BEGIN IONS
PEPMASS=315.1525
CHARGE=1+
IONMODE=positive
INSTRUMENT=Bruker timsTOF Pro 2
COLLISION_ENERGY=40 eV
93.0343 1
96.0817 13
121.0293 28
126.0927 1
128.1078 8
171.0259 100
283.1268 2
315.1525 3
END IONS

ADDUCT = [M+H]+
FRAGMENTS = 171.0259 C8H5F2O2+; 128.1078 C7H14NO+; 96.0817 C6H10N+
FORMULA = C15H20F2N2O3
RDBE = 6
GROUPS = amide; methoxy; tertiary amine; benzene ring; pyrrolidine
SMILES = COCCN1CCC(NC(=O)c2ccc(OC(F)F)cc2)C1
